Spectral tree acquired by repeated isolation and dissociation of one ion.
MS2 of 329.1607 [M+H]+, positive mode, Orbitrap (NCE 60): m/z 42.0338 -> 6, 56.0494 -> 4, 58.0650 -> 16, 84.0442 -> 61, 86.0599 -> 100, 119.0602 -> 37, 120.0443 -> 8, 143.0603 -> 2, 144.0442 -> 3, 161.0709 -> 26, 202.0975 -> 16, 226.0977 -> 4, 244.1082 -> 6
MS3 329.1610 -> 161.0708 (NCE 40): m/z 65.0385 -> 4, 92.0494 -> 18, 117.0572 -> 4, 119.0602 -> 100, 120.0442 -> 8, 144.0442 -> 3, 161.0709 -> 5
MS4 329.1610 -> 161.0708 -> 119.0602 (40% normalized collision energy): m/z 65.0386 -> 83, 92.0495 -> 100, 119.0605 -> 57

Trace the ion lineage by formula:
C17H21N4O3+ -(C8H12N2O2)-> C9H9N2O+ -(C2H2O)-> C7H7N2+
formula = C17H20N4O3
smiles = Cc1cc(=O)nc(-c2ccc(NC(=O)CC3COCCN3)cc2)[nH]1
name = N-[4-(4-methyl-6-oxo-1,6-dihydropyrimidin-2-yl)phenyl]-2-(morpholin-3-yl)acetamide
